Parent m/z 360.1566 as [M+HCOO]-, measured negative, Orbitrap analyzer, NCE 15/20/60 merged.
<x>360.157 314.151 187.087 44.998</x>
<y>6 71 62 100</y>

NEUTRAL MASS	315.1583
CANDIDATE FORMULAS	C17H21N3O3 (+0.3 ppm), C15H23F2N3S (+1.0 ppm), C10H27ClN5O2P (-2.2 ppm), C14H22FN3O4 (-3.3 ppm), C11H22N7O2P (+3.6 ppm); 17 CHNOPSFCl formulas within 5 ppm
FORMULA	C17H21N3O3
PRECURSOR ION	C18H22N3O5-
SMILES	O=C(NCC1CCCO1)Nc1cc2c3c(c1)CCN3C(=O)CC2
